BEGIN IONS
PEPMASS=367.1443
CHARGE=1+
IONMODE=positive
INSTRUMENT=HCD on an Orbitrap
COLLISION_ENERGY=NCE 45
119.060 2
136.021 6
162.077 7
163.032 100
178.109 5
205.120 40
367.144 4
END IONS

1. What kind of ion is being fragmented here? [M+H]+
2. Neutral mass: 366.1375
3. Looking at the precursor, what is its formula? C17H19N8S+
4. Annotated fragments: 205.120 C9H13N6+; 178.109 C8H12N5+; 163.032 C8H7N2S+; 162.077 C7H8N5+
5. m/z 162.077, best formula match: C7H8N5+
6. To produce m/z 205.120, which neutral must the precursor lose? C8H6N2S
7. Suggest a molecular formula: C17H18N8S
8. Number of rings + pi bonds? 13
9. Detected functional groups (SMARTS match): tertiary amine; piperazine; thiophene; pyrazole
10. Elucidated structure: c1csc(-c2[nH]ncc2CN2CCN(c3cnn4cnnc4c3)CC2)c1
11. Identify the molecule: 1-{[3-(THIOPHEN-2-YL)-1H-PYRAZOL-4-YL]METHYL}-4-{[1,2,4]TRIAZOLO[4,3-B]PYRIDAZIN-7-YL}PIPERAZINE
